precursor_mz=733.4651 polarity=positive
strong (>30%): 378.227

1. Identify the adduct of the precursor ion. [2M+Na]+
2. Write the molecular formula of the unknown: C20H29N5O
3. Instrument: Bruker timsTOF Pro 2
4. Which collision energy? 60 eV
5. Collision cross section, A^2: 274.9
